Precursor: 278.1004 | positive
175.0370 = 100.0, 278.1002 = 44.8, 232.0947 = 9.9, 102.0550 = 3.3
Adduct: [M+H]+
Formula: C12H14F3NO3
Fragments: 232.0947 C11H13F3NO+; 175.0370 C8H6F3O+; 102.0550 C4H8NO2+
Smiles: CC(C(=O)O)N(C)Cc1cccc(OC(F)(F)F)c1
Instrument: Bruker timsTOF Pro 2
Collision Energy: 20 eV
Ccs: 158.0
